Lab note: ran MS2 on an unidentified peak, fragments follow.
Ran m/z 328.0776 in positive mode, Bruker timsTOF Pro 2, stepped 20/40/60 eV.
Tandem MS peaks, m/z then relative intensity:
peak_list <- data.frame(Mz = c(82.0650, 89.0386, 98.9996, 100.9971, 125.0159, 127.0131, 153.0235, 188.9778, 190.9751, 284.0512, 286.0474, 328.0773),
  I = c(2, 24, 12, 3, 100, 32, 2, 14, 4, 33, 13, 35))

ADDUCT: [M+H-H2O]+
FORMULA: C15H20ClNO4S
SMILES: Cc1ccc(Cl)cc1S(=O)(=O)N1CCCC(CCC(=O)O)C1
